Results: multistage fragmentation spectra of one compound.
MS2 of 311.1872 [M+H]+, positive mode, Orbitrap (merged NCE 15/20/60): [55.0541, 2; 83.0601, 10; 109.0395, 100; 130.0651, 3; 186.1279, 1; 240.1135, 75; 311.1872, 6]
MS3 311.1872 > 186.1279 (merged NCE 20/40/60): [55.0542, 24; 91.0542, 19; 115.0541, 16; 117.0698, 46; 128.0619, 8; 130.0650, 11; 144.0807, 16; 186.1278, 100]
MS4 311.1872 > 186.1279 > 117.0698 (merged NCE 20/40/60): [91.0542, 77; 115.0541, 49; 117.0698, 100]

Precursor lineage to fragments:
C18H23N4O+ -(C5H7N3O)-> C13H16N+ -(C4H7N)-> C9H9+
1. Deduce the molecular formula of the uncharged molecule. C18H22N4O
2. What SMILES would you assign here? Cn1cc(C(=O)Nc2ccc(C3CC3NCC3CC3)cc2)cn1
